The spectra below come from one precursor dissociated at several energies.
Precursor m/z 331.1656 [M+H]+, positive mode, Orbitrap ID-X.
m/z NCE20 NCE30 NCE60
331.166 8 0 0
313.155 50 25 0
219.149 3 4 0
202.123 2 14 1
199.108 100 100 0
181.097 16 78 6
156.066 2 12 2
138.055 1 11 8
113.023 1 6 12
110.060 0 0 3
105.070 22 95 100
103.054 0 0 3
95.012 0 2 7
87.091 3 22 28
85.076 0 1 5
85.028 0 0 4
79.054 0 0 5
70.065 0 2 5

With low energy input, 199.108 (C9H15N2O3+) is the prominent product ion; with high energy input, 105.070 (C8H9+) is.
MS2 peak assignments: 313.155 C18H21N2O3+; 202.123 C13H16NO+; 199.108 C9H15N2O3+; 181.097 C9H13N2O2+; 156.066 C7H10NO3+; 138.055 C7H8NO2+; 113.023 C5H5O3+; 105.070 C8H9+. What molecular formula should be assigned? C18H22N2O4. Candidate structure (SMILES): Cc1ccc(CC(=O)N2CCN(C(=O)C3CC3C(=O)O)CC2)cc1.
